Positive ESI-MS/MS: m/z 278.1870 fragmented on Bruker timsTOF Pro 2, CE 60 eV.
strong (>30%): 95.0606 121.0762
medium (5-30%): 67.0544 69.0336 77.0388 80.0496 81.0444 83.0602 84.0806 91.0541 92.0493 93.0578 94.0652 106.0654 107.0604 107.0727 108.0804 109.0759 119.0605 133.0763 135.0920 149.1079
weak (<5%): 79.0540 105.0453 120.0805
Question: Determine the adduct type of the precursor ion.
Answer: [M+H]+
Question: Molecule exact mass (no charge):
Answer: 277.1790
Question: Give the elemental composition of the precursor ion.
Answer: C15H24N3O2+
Question: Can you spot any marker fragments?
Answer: 84.0806 = tetrahydropyridinium (piperidine type)
Question: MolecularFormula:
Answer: C15H23N3O2
Question: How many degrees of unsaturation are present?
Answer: 6
Question: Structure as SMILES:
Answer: Cn1nccc1C1CCN(C(=O)CC2CCOC2)CC1
